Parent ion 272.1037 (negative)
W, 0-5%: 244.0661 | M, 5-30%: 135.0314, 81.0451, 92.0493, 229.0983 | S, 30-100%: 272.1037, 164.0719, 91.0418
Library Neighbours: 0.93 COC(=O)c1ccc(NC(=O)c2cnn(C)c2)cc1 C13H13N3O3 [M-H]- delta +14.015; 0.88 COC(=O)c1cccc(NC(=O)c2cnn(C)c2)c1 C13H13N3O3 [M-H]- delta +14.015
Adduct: [M-H]-
Formula: C14H15N3O3
Fragments: 164.0719 C9H10NO2-, 135.0314 C7H5NO2-, 81.0451 C4H5N2-
Smiles: CCOC(=O)c1ccc(NC(=O)c2cnn(C)c2)cc1
Name: ethyl 4-(1-methyl-1H-pyrazole-4-amido)benzoate
Instrument: Bruker timsTOF Pro 2
Collision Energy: stepped 20/40/60 eV
Ccs: 179.2
